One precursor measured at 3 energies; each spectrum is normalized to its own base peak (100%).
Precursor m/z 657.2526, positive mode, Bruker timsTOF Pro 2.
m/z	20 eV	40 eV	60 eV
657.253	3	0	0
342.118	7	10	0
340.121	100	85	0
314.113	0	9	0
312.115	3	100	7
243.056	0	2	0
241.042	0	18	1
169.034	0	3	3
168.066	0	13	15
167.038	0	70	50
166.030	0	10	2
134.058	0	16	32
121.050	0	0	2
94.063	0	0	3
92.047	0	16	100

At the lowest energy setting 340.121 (C15H19N5NaOS+) is the base peak; at the highest, 92.047 (C4H7NNa+) is.
ADDUCT	[2M+Na]+
FRAGMENTS	340.121 C15H19N5NaOS+, 134.058 C6H9NNaO+, 92.047 C4H7NNa+
FORMULA	C15H19N5OS
SMILES	Cc1ccc(-n2nnnc2SCC(=O)N2CCCC2)cc1C
NAME	2-[1-(3,4-dimethylphenyl)tetrazol-5-yl]sulfanyl-1-pyrrolidin-1-ylethanone
